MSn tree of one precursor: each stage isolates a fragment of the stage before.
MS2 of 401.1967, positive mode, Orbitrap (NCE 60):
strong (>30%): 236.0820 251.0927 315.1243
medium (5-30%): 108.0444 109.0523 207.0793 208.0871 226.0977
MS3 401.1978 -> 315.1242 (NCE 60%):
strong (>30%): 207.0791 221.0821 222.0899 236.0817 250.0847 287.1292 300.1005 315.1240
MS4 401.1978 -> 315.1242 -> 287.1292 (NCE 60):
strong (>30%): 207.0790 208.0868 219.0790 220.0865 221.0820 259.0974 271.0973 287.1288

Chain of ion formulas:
C24H25N4O2+ -(C5H10O)-> C19H15N4O+ -(CO)-> C18H15N4+
ADDUCT	[M+H]+
FORMULA	C24H24N4O2
SMILES	CCOc1ccc(Nc2nc3ccccc3nc2Nc2ccc(OCC)cc2)cc1
